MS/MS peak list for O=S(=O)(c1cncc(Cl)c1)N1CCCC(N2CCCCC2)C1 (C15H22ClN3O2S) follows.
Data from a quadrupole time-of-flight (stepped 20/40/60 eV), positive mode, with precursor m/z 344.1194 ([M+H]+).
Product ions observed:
344.120:100.0 (C15H23ClN3O2S+);259.031:42.4 (C10H12ClN2O2S+);111.996:38.9 (C5H3ClN+);204.984:10.9;175.958:5.2 (C5H3ClNO2S+);83.073:3.9 (C5H9N+);76.019:3.3 (C5H2N+);82.065:2.2 (C5H8N+)
Ion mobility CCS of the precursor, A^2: 175.9
